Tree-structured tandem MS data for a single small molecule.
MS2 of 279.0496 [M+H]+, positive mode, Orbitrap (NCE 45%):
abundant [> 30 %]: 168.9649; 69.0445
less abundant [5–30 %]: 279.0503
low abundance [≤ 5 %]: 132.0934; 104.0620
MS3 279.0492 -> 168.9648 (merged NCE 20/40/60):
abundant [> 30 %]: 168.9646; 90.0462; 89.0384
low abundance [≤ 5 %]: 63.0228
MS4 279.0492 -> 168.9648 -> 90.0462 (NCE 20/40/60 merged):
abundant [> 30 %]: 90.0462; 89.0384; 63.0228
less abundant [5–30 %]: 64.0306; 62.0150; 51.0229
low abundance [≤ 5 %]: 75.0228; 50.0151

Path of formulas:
C13H16BrN2+ -(C6H10N2)-> C7H6Br+ -(Br)-> C7H6+
1. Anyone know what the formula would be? C13H15BrN2
2. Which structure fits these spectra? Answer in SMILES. Brc1ccc(CCCCn2ccnc2)cc1
3. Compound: Heme Oxygenase-1-IN-1
